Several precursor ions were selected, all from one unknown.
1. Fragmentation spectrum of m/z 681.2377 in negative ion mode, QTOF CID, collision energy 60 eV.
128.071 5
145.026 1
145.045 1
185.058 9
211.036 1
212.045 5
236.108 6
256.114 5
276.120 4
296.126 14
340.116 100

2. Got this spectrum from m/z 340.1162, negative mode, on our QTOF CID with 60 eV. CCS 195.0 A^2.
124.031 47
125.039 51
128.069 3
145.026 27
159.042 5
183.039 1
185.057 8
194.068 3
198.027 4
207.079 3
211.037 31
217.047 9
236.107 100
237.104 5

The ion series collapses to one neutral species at 341.1225 from 681.2377 as [2M-H]-, 341.1235 from 340.1162 as [M-H]-.
1. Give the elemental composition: C17H18F3NO3
2. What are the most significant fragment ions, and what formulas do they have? from the [2M-H]- precursor, 340.116 C17H17F3NO3-; 236.108 C16H14NO-; 128.071 C6H10NO2-
3. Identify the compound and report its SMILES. O=C(O)C1CCN(C(=O)C2CC2c2cccc(C(F)(F)F)c2)CC1
